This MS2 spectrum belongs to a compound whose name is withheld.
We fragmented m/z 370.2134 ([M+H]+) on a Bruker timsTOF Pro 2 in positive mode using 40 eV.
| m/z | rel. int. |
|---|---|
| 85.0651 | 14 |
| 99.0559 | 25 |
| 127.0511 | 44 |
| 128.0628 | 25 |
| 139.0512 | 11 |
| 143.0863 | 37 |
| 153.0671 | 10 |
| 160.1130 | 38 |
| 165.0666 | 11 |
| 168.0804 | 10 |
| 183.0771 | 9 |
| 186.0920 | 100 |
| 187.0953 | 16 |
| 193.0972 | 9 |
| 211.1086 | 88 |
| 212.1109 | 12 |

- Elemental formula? C21H27N3O3
- Substructures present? lactam; urea; benzene ring
- Resolved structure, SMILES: O=C(NC1CCN(C2CCOCC2)C1=O)N1CCC=C(c2ccccc2)C1
